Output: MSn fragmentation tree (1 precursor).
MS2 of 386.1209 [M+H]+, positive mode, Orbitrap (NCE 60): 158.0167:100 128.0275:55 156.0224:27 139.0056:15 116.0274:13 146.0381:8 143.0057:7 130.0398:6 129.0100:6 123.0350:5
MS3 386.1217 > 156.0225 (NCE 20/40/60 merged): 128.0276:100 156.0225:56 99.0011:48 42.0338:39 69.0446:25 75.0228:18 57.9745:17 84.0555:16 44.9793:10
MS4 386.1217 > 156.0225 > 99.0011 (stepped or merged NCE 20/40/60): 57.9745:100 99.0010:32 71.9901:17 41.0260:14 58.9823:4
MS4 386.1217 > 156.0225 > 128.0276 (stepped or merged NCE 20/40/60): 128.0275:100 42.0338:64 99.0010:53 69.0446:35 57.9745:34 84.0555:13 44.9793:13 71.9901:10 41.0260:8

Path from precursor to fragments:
C16H22ClFN5OS+ -(C11H16ClFN2)-> C5H6N3OS+ -(C2H3NO)-> C3H3N2S+
C16H22ClFN5OS+ -(C11H16ClFN2)-> C5H6N3OS+ -(CO)-> C4H6N3S+
FORMULA	C16H21ClFN5OS
SMILES	Cc1nnc(SCC(=O)NC(C)(C)C)n1NCc1c(F)cccc1Cl
